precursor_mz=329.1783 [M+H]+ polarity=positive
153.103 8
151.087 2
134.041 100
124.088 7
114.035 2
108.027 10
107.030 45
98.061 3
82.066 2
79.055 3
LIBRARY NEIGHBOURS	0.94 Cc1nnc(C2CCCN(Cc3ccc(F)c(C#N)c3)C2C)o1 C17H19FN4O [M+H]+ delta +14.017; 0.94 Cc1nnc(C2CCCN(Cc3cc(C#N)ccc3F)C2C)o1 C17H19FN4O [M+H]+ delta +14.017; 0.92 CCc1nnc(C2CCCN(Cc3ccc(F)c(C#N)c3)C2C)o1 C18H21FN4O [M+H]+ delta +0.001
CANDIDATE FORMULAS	C18H21FN4O (+3.3 ppm), C14H30Cl2N2O2 (+7.9 ppm), C12H26ClFN4O3 (+10.0 ppm); 38 CHNOPSFCl formulas within 10 ppm
FORMULA	C18H21FN4O
FRAGMENTS	153.103 C8H13N2O+; 134.041 C8H5FN+; 107.030 C7H4F+
GROUPS	tertiary amine; nitrile; benzene ring; piperidine; aryl fluoride
SMILES	CCc1nnc(C2CCCN(Cc3ccc(C#N)c(F)c3)C2C)o1
INSTRUMENT	Bruker timsTOF Pro 2
COLLISION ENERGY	60 eV
CCS	186.7
